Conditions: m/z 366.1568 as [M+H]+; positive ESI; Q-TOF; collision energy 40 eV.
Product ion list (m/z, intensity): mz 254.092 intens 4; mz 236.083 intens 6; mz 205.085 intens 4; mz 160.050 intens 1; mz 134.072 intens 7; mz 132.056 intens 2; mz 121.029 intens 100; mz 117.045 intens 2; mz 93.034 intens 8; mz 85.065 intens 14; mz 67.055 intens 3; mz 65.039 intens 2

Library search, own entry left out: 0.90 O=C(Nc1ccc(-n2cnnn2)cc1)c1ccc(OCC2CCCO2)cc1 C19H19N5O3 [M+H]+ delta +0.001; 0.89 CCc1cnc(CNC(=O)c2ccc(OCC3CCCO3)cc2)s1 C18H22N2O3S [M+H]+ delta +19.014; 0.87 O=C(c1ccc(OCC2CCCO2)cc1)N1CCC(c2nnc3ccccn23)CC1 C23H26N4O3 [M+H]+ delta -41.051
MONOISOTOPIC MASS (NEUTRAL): 365.1488
Formulas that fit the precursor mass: C19H19N5O3 (+2.0 ppm), C13H26F3NO5S (+3.1 ppm), C11H26ClF2N5O2S (+8.6 ppm); 73 CHNOPSFCl formulas within 10 ppm
MolecularFormula: C19H19N5O3
The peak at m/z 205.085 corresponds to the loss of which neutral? C7H7N5
Candidate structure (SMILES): O=C(Nc1cccc(-n2cnnn2)c1)c1ccc(OCC2CCCO2)cc1
